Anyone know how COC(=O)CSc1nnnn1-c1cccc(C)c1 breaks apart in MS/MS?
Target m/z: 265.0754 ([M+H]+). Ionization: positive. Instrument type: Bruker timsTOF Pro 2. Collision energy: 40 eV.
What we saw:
m_z: [77.0058, 77.0387, 79.0545, 91.0547, 104.0498, 106.0654, 117.0570, 118.0526, 131.0607, 132.0683, 133.0526, 133.0764, 136.0218, 148.0752, 149.0295, 162.0383, 163.0327, 164.0400, 165.0355, 177.0477]
rel: [126, 315, 348, 495, 266, 555, 80, 93, 1000, 676, 377, 995, 316, 108, 865, 84, 957, 951, 228, 230]
assignment: ["C2H5OS+", "C6H5+", "C6H7+", "C7H7+", null, null, null, null, null, null, null, null, null, null, null, null, null, null, null, null]
CCS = 155.7
